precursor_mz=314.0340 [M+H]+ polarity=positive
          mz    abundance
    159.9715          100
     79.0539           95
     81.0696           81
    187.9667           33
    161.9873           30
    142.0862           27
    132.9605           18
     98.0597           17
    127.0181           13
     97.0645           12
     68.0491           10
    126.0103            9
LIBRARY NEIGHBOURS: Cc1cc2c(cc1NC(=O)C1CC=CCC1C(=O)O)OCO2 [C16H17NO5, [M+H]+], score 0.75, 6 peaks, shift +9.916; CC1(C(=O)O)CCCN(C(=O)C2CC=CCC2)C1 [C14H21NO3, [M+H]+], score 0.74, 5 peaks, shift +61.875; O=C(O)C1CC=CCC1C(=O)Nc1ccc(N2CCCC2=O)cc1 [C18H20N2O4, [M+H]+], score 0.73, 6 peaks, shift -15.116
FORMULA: C14H13Cl2NO3
RDBE: 8
INSTRUMENT: Orbitrap ID-X
COLLISION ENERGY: NCE 60
